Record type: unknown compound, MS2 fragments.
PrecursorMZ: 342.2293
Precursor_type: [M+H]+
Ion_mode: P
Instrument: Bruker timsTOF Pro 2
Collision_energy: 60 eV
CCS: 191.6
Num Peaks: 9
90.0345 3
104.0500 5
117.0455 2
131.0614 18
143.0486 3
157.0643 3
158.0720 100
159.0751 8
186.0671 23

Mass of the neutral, [M+H]+ basis: 342.2293 - 1.0073 = 341.2220 Da
Neutral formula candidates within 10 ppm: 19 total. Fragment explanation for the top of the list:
C19H27N5O +1.4 ppm, 95%
C11H31N7O3S +3.3 ppm, 16%
C14H27F4N5 +5.2 ppm, 18%
The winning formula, C19H27N5O, shows a +1.4 ppm deviation and RDBE 9.
Fragment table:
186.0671 C10H8N3O+, loss of C9H20N2
158.0720 C9H8N3+, loss of C10H20N2O
131.0614 C8H7N2+, loss of C11H21N3O
90.0345 C6H4N+, loss of C13H24N4O
Substructures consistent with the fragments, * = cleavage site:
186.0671 *C(=O)c1cncc(-c2cnn(C)c2)c1
158.0720 *c1cncc(-c2cnn(C)c2)c1
Compound: c1c(C(=O)NCCCN2CCCC(C)C2)cncc1-c1cnn(C)c1; Formula: C19H27N5O
